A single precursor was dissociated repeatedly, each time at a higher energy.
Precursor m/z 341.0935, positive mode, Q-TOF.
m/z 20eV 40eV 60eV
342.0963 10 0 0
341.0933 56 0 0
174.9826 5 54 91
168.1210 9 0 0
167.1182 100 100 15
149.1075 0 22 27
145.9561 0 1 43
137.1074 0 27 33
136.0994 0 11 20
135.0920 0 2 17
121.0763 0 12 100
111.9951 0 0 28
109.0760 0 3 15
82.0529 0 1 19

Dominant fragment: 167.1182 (C9H15N2O+) at low energy, 121.0763 (C7H9N2+) at high energy.
1. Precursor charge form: [M+H]+
2. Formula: C15H18Cl2N4O
3. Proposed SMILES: CCn1ccnc1C1OCCC1CNc1ncc(Cl)cc1Cl
